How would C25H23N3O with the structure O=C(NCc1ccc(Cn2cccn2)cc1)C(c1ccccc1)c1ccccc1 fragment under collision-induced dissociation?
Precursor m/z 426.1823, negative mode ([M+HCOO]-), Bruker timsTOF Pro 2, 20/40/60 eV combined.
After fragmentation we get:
**Major, > 30 %** 167.0861 [C13H11-]
**Moderate, 5–30 %** 165.0729 [C13H9-]	312.1403 [C22H18NO-]
